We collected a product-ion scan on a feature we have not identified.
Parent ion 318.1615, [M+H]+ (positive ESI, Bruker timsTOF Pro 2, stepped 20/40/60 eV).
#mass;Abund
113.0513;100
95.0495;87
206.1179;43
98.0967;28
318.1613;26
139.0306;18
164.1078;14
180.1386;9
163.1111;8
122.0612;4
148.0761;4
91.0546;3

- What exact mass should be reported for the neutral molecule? 317.1540
- Deduce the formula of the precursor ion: C17H21FN3O2+
- Product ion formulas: 206.1179 C12H16NO2+, 113.0513 C5H6FN2+, 95.0495 C6H7O+
- The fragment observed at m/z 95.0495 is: C6H7O+
- To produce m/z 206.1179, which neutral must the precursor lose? C5H5FN2
- Molecular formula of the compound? C17H20FN3O2
- Hydrogen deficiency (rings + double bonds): 9
- Substructures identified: urea, pyridine, piperidine, furan, aryl fluoride
- Any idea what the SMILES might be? Cc1ccc(C2CC(C)CCN2C(=O)Nc2ccncc2F)o1
- Proper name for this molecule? N-(3-fluoropyridin-4-yl)-4-methyl-2-(5-methylfuran-2-yl)piperidine-1-carboxamide
